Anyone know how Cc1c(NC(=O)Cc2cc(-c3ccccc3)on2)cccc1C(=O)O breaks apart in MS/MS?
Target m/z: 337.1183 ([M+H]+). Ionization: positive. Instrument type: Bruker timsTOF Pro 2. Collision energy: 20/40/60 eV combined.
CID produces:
134.060,100 <C8H8NO+>; 319.108,69 <C19H15N2O3+>; 105.034,68 <C7H5O+>; 77.039,52 <C6H5+>; 186.055,48 <C11H8NO2+>; 130.065,42 <C9H8N+>; 103.054,40 <C8H7+>; 106.065,35 <C7H8N+>
